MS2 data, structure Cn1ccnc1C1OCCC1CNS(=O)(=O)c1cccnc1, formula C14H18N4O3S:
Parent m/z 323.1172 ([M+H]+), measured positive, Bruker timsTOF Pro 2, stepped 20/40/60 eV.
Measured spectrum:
323.118  100 C14H19N4O3S+ | 153.103  84 C8H13N2O+ | 135.093  29 C8H11N2+ | 78.034  24 C5H4N+ | 123.092  23 C7H11N2+ | 122.084  19 C7H10N2+ | 107.061  16 C6H7N2+ | 121.076  10 C7H9N2+ | 165.103  8 C9H13N2O+ | 133.076  8 C8H9N2+ | 120.069  7 C7H8N2+ | 141.996  5 C5H4NO2S+
CCS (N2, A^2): 168.9
